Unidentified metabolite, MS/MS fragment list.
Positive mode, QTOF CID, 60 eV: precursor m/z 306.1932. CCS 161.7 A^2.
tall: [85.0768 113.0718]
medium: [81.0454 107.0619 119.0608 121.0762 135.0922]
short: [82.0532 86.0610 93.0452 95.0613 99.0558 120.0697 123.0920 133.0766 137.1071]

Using [M+H]+, the arithmetic 306.1932 - 1.0073 gives 305.1859 Da for M.
Considering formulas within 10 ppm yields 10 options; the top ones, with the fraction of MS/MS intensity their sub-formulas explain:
C12H24FN5O3 -1.3 ppm, 81%
C15H23N5O2 +2.5 ppm, 100%
C13H28N3O3P -3.0 ppm, 81%
C14H28ClN3O2 -3.5 ppm, 75%
C12H27N5O2S -8.6 ppm, 77%
Assigned: C15H23N5O2; ppm error +2.5; rings + double bonds 7.
Fragments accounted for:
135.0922 C8H11N2+, loss of C7H13N3O2
121.0762 C7H9N2+, loss of C8H15N3O2
119.0608 C7H7N2+, loss of C8H17N3O2
113.0718 C5H9N2O+, loss of C10H15N3O
107.0619 C6H7N2+, loss of C9H17N3O2
85.0768 C4H9N2+, loss of C11H15N3O2
81.0454 C4H5N2+, loss of C11H19N3O2
Bond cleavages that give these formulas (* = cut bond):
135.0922 *CC1CCc2nccn2C1
121.0762 *C1CCc2nccn2C1
119.0608 *C1CCc2nccn2C1
107.0619 *CCc1nccn1C*
Compound: CN(CC(=O)N1CCNC(=O)C1)CC1CCc2nccn2C1; Formula: C15H23N5O2
